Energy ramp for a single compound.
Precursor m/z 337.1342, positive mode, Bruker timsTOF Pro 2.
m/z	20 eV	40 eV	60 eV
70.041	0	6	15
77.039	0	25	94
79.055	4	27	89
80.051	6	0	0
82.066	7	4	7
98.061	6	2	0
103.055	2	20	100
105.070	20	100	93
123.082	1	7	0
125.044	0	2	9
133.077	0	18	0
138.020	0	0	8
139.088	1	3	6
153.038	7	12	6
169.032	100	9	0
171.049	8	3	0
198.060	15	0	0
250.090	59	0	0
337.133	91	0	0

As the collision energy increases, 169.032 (C8H9O2S+) gives way to 103.055 (C8H7+) as the dominant ion.
Determine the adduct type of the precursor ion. [M+H]+. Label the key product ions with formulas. 250.090 C13H16NO2S+, 198.060 C9H12NO2S+, 169.032 C8H9O2S+, 153.038 C8H9OS+, 105.070 C8H9+, 103.055 C8H7+, 79.055 C6H7+, 77.039 C6H5+. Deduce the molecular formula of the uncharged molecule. C15H20N4O3S. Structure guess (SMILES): OC1(Cn2ccnn2)CCN(S(=O)(=O)c2ccc(CC)cc2)C1.
